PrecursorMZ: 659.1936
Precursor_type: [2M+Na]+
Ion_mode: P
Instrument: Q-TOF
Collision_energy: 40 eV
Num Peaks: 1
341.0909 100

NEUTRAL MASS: 318.1016
FORMULA: C16H15FN2O4
PRECURSOR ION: C32H30F2N4NaO8+
FRAGMENTS: 341.0909 C16H15FN2NaO4+
